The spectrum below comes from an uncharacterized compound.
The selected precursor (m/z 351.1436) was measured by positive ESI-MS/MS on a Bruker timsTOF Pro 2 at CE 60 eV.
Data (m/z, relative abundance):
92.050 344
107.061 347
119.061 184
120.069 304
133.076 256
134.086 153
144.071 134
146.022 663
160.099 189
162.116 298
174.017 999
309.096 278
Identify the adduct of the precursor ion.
[M+H]+
Which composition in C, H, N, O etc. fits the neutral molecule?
C17H17F3N4O
What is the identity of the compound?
N-{[2-(pyrrolidin-1-yl)pyridin-4-yl]methyl}-6-(trifluoromethyl)pyridine-3-carboxamide
Can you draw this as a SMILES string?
O=C(NCc1ccnc(N2CCCC2)c1)c1ccc(C(F)(F)F)nc1
